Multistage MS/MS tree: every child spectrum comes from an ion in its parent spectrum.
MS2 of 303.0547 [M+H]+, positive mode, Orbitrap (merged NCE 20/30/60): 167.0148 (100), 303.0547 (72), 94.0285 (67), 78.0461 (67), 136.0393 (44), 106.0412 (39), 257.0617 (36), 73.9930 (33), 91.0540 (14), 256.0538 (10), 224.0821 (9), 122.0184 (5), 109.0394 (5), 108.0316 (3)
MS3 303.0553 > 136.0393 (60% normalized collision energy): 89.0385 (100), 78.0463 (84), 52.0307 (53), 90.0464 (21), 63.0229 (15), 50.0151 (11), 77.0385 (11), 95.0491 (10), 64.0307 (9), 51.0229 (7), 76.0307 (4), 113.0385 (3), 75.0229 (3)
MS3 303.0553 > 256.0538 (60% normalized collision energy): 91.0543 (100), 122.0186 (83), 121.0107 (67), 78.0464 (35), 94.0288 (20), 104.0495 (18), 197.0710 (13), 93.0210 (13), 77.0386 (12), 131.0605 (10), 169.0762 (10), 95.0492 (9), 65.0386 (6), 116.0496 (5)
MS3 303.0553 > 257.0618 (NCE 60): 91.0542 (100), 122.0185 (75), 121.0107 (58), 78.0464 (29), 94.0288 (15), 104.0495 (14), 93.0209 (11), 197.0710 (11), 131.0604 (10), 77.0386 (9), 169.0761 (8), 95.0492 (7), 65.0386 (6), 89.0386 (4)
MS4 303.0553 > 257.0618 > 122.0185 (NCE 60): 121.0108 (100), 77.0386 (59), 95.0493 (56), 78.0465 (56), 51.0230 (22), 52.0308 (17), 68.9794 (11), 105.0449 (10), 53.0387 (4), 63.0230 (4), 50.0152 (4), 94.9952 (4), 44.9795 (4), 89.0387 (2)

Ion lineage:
C13H11N4O3S+ -(C6H5N3OS)-> C7H6NO2+
C13H11N4O3S+ -(HNO2)-> C13H10N3OS+
C13H11N4O3S+ -(NO2)-> C13H11N3OS+ -(C6H5N3O)-> C7H6S+
Top-ranked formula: C13H10N4O3S
Please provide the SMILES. O=[N+]([O-])c1ccc(CSc2n[nH]c(-c3ccco3)n2)cc1
